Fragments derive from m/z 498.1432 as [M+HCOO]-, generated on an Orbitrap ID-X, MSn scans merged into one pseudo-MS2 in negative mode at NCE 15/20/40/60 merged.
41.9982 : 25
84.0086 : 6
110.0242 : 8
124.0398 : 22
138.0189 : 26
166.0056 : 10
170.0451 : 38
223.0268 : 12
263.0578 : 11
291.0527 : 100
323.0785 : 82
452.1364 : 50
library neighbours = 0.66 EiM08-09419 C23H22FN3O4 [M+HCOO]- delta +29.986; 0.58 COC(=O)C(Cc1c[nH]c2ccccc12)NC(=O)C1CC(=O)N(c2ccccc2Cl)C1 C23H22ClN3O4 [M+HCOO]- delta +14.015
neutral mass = 453.1455
formula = C24H24ClN3O4
neutral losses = CH2O2 (formic acid from the adduct) to 452.1364
class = Organic acids and derivatives > Peptidomimetics > Hybrid peptides
smiles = O=C(NC(Cc1c[nH]c2ccccc12)C(=O)OC)C1CC(=O)N(Cc2ccc(Cl)cc2)C1
